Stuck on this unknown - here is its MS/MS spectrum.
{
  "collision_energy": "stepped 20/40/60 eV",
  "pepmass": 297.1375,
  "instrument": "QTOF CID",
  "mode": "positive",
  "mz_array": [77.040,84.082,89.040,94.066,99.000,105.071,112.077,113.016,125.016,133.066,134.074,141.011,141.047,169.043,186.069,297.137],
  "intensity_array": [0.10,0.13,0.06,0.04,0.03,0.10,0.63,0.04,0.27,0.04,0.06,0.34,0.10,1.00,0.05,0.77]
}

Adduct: [M+H]+
Formula: C15H21ClN2O2
Smiles: CCOc1cc(Cl)ccc1CNC(=O)C1CCNCC1
